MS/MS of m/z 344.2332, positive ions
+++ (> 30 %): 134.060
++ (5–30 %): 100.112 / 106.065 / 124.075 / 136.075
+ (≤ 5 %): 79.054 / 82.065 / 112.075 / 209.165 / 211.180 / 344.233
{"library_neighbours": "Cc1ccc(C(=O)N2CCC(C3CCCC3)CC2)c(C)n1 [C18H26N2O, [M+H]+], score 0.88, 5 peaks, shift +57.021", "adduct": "[M+H]+", "neutral_mass": "343.2260", "candidate_formulas": "C20H29N3O2 (-0.2 ppm), C10H27F2N9O2 (+1.0 ppm), C17H33ClF3N (+1.6 ppm); 12 CHNOPSFCl formulas within 5 ppm", "formula": "C20H29N3O2", "precursor_ion": "C20H30N3O2+", "fragments": "136.075 C8H10NO+, 134.060 C8H8NO+, 124.075 C7H10NO+, 106.065 C7H8N+, 100.112 C6H14N+", "smiles": "Cc1ccc(C(=O)N2CCC(C(=O)N3CCC(C)CC3)CC2)c(C)n1", "instrument": "Orbitrap ID-X", "collision_energy": "45% (normalized)"}
